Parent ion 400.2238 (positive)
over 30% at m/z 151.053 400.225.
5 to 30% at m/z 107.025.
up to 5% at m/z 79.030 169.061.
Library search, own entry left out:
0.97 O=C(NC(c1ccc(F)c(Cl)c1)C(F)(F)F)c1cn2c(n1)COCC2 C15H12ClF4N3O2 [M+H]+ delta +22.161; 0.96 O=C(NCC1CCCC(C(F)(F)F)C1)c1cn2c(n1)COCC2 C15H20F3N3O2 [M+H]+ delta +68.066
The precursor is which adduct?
[M+H]+
Formulas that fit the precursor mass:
C13H31FN7O4P (+1.5 ppm), C22H29N3O4 (+1.8 ppm), C12H27F6N7O (-4.0 ppm); 64 CHNOPSFCl formulas within 10 ppm
Give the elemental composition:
C22H29N3O4
Write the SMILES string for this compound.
COc1ccc(CCC2CCCCN2C(=O)c2cn3c(n2)COCC3)cc1OC
Instrument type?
Bruker timsTOF Pro 2
Collision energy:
20/40/60 eV combined
Collision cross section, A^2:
188.0
